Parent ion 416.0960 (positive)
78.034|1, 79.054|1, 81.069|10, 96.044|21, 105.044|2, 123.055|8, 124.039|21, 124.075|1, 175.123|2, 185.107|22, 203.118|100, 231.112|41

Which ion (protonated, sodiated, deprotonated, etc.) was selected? [M+H]+. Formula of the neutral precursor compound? C20H22BrN3O2. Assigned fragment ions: 231.112 C13H15N2O2+; 203.118 C12H15N2O+; 185.107 C12H13N2+; 123.055 C6H7N2O+; 81.069 C6H9+. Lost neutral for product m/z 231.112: C7H8BrN. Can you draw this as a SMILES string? Cc1ccc(NC(=O)C2(NC(=O)c3ccccn3)CCCCC2)cc1Br. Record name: N-{1-[(3-bromo-4-methylanilino)carbonyl]cyclohexyl}-2-pyridinecarboxamide. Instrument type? Orbitrap ID-X. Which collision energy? merged NCE 15/20/60.
